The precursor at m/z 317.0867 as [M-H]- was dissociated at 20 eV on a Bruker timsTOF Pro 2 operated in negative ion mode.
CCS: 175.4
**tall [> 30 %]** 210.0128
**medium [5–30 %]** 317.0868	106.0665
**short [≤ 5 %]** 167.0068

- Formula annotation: C17H16ClFN2O
- Fragment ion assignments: 210.0128 C10H6ClFNO-, 106.0665 C7H8N-
- Can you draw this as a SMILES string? CC(C(=O)NC1CC1c1ccc(Cl)c(F)c1)c1ccncc1
